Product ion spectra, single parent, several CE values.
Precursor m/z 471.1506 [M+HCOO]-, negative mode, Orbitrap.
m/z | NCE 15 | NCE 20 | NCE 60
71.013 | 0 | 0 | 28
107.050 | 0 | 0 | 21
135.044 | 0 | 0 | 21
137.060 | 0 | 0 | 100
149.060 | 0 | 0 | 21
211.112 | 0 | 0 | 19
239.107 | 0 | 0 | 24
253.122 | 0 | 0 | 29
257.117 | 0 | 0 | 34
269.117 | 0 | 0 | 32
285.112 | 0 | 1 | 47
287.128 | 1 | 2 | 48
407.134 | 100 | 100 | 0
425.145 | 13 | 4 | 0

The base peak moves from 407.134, C20H23O9-, at the lowest energy to 137.060, C8H9O2-, at the highest.
Q: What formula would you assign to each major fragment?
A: 425.145 C20H25O10-, 407.134 C20H23O9-, 287.128 C17H19O4-, 285.112 C17H17O4-, 257.117 C16H17O3-, 149.060 C9H9O2-, 137.060 C8H9O2-, 135.044 C8H7O2-
Q: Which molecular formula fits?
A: C20H26O10
Q: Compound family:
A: Prenol lipids
Q: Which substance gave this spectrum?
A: yadanziolide A
Q: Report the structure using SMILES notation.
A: CC1=CC(=O)C(O)C2(C)C1CC1OC(=O)C(O)C3(O)C4(CO)OCC13C2C(O)C4O
Q: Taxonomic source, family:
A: Simaroubaceae
